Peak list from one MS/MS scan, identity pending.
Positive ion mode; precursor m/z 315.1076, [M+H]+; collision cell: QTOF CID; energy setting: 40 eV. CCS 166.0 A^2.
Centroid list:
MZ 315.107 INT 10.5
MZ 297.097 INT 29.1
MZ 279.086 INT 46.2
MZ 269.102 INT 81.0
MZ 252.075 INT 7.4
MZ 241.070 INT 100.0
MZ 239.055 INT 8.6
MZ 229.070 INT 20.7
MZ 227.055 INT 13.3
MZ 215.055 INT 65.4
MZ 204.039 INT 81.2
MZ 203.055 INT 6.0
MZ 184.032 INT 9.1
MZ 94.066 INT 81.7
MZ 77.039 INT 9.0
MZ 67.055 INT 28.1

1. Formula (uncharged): C13H13F3N4O2
2. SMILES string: O=C(O)C1CCCN(c2nccn3nc(C(F)(F)F)cc23)C1
